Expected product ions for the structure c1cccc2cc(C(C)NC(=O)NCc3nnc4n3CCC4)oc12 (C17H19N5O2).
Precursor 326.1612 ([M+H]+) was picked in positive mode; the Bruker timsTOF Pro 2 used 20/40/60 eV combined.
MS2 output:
(68.0502 2%)
(82.0404 3%) C3H4N3+
(91.0547 15%) C7H7+
(110.0718 28%) C5H8N3+
(115.0546 31%) C9H7+
(117.0702 35%) C9H9+
(122.0716 75%) C6H8N3+
(127.0543 7%) C10H7+
(139.0981 86%) C6H11N4+
(145.0651 100%) C10H9O+
(165.0775 64%) C7H9N4O+
(182.1043 45%) C7H12N5O+
(326.1620 48%) C17H20N5O2+
